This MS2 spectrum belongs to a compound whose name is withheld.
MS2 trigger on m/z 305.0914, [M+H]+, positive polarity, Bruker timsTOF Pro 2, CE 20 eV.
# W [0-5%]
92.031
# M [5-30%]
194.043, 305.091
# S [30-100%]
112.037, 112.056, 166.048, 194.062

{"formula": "C13H12F4N2O2", "smiles": "O=C(Nc1ccccc1F)C1CC(=O)N(CC(F)(F)F)C1", "name": "N-(2-fluorophenyl)-5-oxo-1-(2,2,2-trifluoroethyl)pyrrolidine-3-carboxamide"}
